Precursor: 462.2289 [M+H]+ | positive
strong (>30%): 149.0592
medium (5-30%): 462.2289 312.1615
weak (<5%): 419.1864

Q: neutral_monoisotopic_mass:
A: 461.2227
Q: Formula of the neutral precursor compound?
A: C26H28FN5O2
Q: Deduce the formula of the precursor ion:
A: C26H29FN5O2+
Q: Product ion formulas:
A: 419.1864 C24H24FN4O2+, 312.1615 C17H19FN5+, 149.0592 C9H9O2+
Q: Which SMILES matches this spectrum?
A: Fc1ccccc1N1CCN(c2ncc3c(n2)CCN(Cc2ccc4c(c2)OCCO4)C3)CC1
Q: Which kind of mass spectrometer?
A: Orbitrap ID-X
Q: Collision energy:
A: NCE 20%
